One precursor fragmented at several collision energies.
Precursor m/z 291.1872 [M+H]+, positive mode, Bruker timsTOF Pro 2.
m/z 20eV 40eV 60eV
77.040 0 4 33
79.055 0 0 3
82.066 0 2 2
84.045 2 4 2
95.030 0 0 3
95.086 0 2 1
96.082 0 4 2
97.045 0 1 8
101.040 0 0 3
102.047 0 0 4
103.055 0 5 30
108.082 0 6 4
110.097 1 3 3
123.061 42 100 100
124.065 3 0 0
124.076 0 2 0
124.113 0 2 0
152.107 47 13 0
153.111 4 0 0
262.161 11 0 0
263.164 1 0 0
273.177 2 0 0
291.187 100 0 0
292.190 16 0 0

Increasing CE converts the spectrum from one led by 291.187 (C17H24FN2O+) to one led by 123.061 (C8H8F+).
FORMULA	C17H23FN2O
SMILES	Cc1cc(CNC(=O)C2CC2C2CCNCC2)ccc1F
